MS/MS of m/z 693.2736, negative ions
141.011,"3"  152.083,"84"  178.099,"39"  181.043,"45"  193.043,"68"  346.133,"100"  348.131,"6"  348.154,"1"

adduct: [2M-H]-
formula: C18H22ClN3O2
fragments: 346.133 C18H21ClN3O2-, 193.043 C11H10ClO-, 181.043 C10H10ClO-, 178.099 C9H12N3O-, 152.083 C7H10N3O-
smiles: CCc1nn(C)cc1C(=O)N1CCC(c2cc(C)c(Cl)cc2O)C1
instrument: Bruker timsTOF Pro 2
collision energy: 60 eV
ccs: 260.2
